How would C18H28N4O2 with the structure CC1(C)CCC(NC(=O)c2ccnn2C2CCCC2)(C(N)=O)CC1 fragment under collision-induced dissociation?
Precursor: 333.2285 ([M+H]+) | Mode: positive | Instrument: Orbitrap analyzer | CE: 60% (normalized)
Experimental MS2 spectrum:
# Peak m/z, Rel. Int.
70.0647, 3
95.0237, 100
98.0595, 22
100.0752, 33
109.1009, 6
112.0502, 5
113.0342, 17
126.1274, 36
163.0865, 7
220.1448, 5
